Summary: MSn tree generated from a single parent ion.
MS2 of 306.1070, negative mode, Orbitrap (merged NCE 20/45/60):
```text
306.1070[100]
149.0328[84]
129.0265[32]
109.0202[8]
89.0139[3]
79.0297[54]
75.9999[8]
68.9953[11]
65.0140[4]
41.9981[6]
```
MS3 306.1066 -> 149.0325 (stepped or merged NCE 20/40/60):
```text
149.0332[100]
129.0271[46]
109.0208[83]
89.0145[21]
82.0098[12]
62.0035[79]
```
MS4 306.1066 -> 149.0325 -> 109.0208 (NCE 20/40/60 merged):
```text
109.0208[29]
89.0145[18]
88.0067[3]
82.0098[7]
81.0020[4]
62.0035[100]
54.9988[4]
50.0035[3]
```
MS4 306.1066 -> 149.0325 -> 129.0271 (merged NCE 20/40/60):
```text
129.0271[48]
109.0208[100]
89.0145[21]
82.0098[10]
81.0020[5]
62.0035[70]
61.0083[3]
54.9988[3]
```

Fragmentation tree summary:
C12H15F3N3O3- -(C7H11NO3)-> C5H4F3N2- -(F2H2)-> C5H2FN2-
C12H15F3N3O3- -(C7H11NO3)-> C5H4F3N2- -(FH)-> C5H3F2N2-
1. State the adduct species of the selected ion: [M-H]-
2. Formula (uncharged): C12H16F3N3O3
3. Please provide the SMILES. Cc1c(C(=O)NC2(CCO)CCOC2)n[nH]c1C(F)(F)F
